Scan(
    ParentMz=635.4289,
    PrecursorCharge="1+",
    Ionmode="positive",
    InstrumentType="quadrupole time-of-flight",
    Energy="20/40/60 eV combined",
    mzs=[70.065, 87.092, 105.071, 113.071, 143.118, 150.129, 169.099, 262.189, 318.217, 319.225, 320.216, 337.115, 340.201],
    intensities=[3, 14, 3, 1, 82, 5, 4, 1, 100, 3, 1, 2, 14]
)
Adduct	[2M+H]+
Formula	C18H27N3O2
Precursor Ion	C36H55N6O4+
Fragments	318.217 C18H28N3O2+; 169.099 C8H13N2O2+; 150.129 C10H16N+; 143.118 C7H15N2O+; 105.071 C8H9+; 87.092 C4H11N2+; 70.065 C4H8N+
Groups	amide, urea, benzene ring, pyrrolidine
Smiles	CCC(=O)N1CCC(NC(=O)NCCCc2ccccc2C)C1
